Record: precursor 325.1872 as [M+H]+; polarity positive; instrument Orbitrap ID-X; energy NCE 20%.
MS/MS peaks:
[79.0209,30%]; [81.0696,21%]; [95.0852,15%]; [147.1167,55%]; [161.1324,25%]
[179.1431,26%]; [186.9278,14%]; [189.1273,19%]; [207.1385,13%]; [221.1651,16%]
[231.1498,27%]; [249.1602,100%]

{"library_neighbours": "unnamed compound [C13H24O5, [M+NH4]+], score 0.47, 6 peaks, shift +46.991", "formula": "C15H24N4O4", "fragments": "249.1602 C14H21N2O2+, 231.1498 C14H19N2O+, 221.1651 C13H21N2O+, 179.1431 C12H19O+, 161.1324 C12H17+, 95.0852 C7H11+, 81.0696 C6H9+", "groups": "amide", "smiles": "NC(=O)c1noc(C(CCCC2CCCCC2)CC(=O)NO)n1"}
